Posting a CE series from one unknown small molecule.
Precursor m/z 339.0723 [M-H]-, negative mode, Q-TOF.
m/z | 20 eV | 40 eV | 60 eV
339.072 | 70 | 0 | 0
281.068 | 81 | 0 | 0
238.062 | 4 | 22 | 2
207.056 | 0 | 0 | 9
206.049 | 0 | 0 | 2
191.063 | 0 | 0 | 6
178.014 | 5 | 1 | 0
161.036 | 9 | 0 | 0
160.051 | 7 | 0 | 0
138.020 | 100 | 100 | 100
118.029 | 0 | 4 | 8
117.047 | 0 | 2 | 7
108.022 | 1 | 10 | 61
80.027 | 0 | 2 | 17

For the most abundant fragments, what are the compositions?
138.020 C6H4NO3-
Molecular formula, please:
C16H12N4O5
Canonical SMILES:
O=C(COc1cccc([N+](=O)[O-])c1)Nc1cccc(-c2nnco2)c1
